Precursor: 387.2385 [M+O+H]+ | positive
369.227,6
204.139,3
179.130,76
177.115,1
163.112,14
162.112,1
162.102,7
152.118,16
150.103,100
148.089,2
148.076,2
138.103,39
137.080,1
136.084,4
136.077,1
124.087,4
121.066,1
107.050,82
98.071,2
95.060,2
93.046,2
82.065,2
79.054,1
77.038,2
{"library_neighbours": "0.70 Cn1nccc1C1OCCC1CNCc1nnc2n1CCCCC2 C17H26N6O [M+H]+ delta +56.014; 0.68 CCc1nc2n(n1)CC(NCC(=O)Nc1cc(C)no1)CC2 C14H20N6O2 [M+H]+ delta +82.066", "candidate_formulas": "C21H30N4O2 (-1.5 ppm), C13H31FN6O5 (+6.2 ppm), C16H36FN2O4P (-9.1 ppm); 36 CHNOPSFCl formulas within 10 ppm", "formula": "C21H30N4O2", "smiles": "n1[nH]c(CC)nc1C1CCN(C(=O)Cc2ccc(OCC(C)C)cc2)CC1", "instrument": "Bruker timsTOF Pro 2", "collision_energy": "40 eV", "ccs": "210.0"}
